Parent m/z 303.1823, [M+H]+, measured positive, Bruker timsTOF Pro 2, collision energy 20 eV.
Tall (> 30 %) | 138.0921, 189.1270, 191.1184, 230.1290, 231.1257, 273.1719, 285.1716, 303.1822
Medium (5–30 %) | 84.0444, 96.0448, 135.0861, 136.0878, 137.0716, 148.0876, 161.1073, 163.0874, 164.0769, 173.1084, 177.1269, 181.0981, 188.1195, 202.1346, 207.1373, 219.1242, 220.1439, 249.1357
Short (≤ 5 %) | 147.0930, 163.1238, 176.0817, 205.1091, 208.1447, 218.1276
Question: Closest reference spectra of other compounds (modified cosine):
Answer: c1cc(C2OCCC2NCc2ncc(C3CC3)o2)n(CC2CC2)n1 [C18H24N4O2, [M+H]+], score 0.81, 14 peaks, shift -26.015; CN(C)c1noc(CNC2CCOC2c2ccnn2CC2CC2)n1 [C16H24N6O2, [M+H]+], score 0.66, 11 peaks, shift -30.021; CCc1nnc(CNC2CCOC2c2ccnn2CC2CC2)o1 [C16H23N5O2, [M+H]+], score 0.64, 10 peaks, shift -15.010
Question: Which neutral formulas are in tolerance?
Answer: C16H22N4O2 (+2.5 ppm), C14H27N2O3P (-3.0 ppm), C13H26ClF3N2 (+4.5 ppm), C11H23ClN8 (+5.3 ppm), C11H22F4N4O (+6.8 ppm); 16 CHNOPSFCl formulas within 10 ppm
Question: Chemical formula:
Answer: C16H22N4O2
Question: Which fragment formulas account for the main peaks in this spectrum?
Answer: 285.1716 C16H21N4O+; 273.1719 C15H21N4O+; 230.1290 C13H16N3O+
Question: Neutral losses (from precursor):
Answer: H2O (water) to 285.1716, CH2O (formaldehyde) to 273.1719
Question: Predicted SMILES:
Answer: Cc1cnc(CNC2CCOC2c2ccnn2CC2CC2)o1
Question: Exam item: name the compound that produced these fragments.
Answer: (2S,3S)-2-[1-(cyclopropylmethyl)-1H-pyrazol-5-yl]-N-[(5-methyl-1,3-oxazol-2-yl)methyl]oxolan-3-amine
